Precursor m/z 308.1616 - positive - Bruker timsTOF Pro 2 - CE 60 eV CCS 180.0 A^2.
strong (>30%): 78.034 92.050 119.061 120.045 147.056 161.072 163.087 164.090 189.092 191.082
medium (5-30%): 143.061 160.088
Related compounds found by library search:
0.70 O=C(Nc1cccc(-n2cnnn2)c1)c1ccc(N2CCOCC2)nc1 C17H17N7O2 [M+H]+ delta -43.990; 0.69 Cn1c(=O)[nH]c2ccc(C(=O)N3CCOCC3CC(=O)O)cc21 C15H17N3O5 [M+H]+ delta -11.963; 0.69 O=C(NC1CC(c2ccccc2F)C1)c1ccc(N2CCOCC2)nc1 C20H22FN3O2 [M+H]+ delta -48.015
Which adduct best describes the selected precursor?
[M+H]+
Possible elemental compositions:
C12H22FN3O5 (-0.1 ppm), C8H18F5N7 (-0.2 ppm), C13H26NO5P (-1.7 ppm), C15H21N3O4 (+3.6 ppm); 24 CHNOPSFCl formulas within 10 ppm
So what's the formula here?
C15H21N3O4
Q: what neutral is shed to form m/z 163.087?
C6H11NO3
What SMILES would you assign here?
COC(=O)C(C)(C)NC(=O)c1ccc(N2CCOCC2)nc1
Library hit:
methyl 2-methyl-2-{[6-(morpholin-4-yl)pyridin-3-yl]formamido}propanoate
